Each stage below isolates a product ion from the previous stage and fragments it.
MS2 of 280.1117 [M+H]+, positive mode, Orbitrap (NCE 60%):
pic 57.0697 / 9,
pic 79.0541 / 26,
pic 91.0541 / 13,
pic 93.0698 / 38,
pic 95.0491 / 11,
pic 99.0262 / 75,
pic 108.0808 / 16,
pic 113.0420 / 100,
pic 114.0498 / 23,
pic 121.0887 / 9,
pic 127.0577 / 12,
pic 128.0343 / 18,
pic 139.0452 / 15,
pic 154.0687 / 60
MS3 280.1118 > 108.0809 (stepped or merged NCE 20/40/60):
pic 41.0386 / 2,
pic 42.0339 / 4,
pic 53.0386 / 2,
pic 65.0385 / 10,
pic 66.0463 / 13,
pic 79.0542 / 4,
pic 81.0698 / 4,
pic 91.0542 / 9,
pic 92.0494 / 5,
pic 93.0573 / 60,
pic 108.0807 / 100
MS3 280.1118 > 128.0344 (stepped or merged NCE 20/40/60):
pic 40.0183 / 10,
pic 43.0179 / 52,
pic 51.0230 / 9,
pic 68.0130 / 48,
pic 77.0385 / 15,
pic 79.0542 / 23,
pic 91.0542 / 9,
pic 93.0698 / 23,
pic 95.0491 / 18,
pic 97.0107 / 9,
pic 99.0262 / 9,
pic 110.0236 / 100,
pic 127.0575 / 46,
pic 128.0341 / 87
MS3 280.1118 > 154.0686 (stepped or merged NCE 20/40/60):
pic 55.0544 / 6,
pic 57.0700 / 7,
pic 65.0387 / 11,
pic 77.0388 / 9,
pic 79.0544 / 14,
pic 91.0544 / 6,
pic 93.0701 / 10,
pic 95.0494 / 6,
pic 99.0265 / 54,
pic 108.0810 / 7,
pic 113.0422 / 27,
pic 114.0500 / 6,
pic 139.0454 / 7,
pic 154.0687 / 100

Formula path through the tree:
C13H18N3O2S+ -(C5H6N2O2)-> C8H12NS+
- Chemical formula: C13H17N3O2S
- Structure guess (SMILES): Cc1ocnc1C(=O)NCc1nc(C(C)(C)C)cs1
